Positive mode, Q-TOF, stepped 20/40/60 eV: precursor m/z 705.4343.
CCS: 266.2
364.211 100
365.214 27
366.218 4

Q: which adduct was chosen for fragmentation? [2M+Na]+
Which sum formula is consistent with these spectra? C19H27N5O
